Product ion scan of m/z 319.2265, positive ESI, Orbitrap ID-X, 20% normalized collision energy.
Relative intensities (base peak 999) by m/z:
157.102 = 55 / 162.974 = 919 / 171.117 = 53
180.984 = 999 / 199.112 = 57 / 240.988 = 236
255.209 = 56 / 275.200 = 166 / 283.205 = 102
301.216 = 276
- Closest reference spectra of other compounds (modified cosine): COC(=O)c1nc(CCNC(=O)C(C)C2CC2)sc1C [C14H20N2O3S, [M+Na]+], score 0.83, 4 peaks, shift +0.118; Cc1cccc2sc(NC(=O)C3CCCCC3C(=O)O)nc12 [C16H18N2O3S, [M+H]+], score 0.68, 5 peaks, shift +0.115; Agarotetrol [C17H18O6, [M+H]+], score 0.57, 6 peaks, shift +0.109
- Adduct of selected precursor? [M+H-2H2O]+
- Formula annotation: C20H34O5
- Annotate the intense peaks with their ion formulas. 301.216 C20H29O2+; 283.205 C20H27O+; 275.200 C18H27O2+; 255.209 C19H27+; 199.112 C14H15O+; 171.117 C13H15+
- Neutral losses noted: H2O (water) to 301.216, H4O2 (two waters) to 283.205
- Molecule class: Lipids and lipid-like molecules > Fatty Acyls > Eicosanoids
- Structure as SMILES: CCCCCC(O)C=CC1C(O)CC(O)C1CC=CCCCC(=O)O
- Name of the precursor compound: (Z)-7-[(1R,3R,5S)-3,5-dihydroxy-2-[(E,3S)-3-hydroxyoct-1-enyl]cyclopentyl]hept-5-enoic acid
